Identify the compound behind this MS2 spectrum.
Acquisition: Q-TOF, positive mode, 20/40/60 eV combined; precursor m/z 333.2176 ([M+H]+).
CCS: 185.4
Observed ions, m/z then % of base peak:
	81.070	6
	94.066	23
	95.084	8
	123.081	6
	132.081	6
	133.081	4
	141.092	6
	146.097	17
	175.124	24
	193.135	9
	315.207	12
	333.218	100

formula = C19H28N2O3
smiles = c1cc(CC2(O)CCN(C(=O)CCC3CCC(C)O3)CC2)ccn1
